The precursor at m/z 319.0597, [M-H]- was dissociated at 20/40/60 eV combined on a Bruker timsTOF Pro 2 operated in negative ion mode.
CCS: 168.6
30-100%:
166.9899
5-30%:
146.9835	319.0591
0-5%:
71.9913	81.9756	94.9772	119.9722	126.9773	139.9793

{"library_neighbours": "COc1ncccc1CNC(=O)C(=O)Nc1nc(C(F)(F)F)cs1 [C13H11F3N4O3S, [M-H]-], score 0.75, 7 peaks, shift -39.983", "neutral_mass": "320.0667", "formula": "C10H11F3N6OS", "smiles": "Cc1nnc(CNC(=O)Nc2nc(C(F)(F)F)cs2)n1C"}
